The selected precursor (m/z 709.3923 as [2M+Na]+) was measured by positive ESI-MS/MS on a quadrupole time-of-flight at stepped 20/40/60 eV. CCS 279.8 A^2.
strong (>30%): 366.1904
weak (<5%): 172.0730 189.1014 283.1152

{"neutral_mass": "343.2008", "precursor_ion": "C36H50N10NaO4+", "fragments": "366.1904 C18H25N5NaO2+", "formula": "C18H25N5O2", "rdbe": "9", "groups": "amide; methoxy; secondary amine; benzene ring; piperidine", "smiles": "COc1ccccc1CN(C)C(=O)c1nnn(C2CCNCC2)c1C"}
